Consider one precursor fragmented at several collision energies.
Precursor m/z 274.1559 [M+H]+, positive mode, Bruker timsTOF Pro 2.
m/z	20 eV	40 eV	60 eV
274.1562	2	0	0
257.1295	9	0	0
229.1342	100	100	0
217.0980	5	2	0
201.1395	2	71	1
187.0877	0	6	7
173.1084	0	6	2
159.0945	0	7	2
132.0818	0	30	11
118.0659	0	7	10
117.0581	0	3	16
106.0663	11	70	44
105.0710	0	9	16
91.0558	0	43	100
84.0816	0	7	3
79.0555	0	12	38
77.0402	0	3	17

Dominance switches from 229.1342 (C14H17N2O+) to 91.0558 (C7H7+) across the collision energy range.
Major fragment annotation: 229.1342 C14H17N2O+, 201.1395 C13H17N2+, 132.0818 C9H10N+, 117.0581 C8H7N+, 106.0663 C7H8N+, 91.0558 C7H7+, 79.0555 C6H7+, 77.0402 C6H5+. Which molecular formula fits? C15H19N3O2. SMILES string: NC(C(=O)N1CCN(C2CC2)C(=O)C1)c1ccccc1. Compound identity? 4-(2-amino-2-phenylacetyl)-1-cyclopropylpiperazin-2-one.
